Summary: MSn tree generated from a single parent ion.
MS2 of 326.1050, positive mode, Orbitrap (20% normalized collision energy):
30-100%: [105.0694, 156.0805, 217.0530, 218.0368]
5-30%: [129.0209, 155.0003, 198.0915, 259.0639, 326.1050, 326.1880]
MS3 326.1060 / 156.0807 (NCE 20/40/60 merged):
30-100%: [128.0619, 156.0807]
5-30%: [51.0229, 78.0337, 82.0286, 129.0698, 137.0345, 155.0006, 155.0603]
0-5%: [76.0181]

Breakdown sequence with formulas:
C18H17ClN3O+, minus C7H7ClN2O gives C11H10N+
adduct: [M+H]+
formula: C18H16ClN3O
name: EiM08-39230
smiles: c1ccc(C(CC(=O)Nc2ccc(Cl)nc2)n2cccc2)cc1
